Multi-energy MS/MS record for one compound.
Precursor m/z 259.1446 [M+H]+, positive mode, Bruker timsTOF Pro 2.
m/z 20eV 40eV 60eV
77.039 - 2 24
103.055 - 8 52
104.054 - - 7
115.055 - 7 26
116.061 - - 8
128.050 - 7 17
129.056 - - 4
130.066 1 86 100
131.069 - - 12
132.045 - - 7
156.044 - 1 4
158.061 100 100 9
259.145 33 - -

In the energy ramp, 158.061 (C10H8NO+) starts as the base peak and 130.066 (C9H8N+) ends as it.
Question: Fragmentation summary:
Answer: 158.061 C10H8NO+, 130.066 C9H8N+, 128.050 C9H6N+, 77.039 C6H5+
Question: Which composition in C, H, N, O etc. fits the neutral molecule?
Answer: C15H18N2O2
Question: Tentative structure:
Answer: Oc1nc2ccccc2cc1CNC1CCCOC1
